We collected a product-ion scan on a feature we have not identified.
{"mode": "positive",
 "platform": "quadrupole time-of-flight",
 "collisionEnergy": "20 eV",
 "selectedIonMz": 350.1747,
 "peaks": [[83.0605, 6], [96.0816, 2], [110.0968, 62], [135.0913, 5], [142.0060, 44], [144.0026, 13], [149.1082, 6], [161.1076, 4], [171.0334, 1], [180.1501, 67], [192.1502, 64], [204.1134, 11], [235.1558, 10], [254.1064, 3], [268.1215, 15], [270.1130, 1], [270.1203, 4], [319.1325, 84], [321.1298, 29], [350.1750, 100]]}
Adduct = [M+H]+
Formula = C17H24ClN5O
Smiles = CN1CCCC(CNC(=O)c2cc(Cl)cn2C)C1c1ccnn1C
